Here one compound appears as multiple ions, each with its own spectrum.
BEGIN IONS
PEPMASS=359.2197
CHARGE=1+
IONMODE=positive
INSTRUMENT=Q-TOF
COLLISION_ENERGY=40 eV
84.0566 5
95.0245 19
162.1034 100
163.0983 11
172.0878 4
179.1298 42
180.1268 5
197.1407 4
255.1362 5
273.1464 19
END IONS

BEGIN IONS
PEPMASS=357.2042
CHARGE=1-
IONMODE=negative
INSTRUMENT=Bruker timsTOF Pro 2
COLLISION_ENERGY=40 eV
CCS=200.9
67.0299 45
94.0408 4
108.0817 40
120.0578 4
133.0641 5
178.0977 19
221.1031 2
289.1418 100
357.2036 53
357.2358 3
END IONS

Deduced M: 358.2124 from 359.2197 as [M+H]+, 358.2115 from 357.2042 as [M-H]-.
1. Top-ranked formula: C18H26N6O2
2. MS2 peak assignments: from the [M-H]- precursor, 289.1418 C13H17N6O2-; 178.0977 C9H12N3O-; 120.0578 C6H6N3-; 94.0408 C4H4N3-; 67.0299 C3H3N2-
3. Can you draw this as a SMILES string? Cn1cnnc1C1CC(O)C(CNC(=O)c2ccnn2C2CCCC2)C1
